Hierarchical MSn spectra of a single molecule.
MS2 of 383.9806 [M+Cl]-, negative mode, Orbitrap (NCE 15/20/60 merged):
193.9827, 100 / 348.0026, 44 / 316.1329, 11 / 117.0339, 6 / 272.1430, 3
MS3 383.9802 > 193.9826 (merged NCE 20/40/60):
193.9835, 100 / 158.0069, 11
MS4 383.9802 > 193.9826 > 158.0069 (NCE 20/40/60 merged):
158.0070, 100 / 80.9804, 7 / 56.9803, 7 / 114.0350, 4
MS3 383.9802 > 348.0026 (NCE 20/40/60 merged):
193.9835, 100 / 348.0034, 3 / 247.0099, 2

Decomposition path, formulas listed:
C15H12Cl2N3OS2- -(C6H7ClN2OS)-> C9H5ClNS- -(ClH)-> C9H4NS-
C15H12Cl2N3OS2- -(ClH)-> C15H11ClN3OS2-
formula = C15H12ClN3OS2
name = N-(4-{[(7-chloroquinolin-4-yl)sulfanyl]methyl}-1,3-thiazol-2-yl)acetamide
smiles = s1cc(CSc2ccnc3cc(Cl)ccc23)nc1NC(C)=O
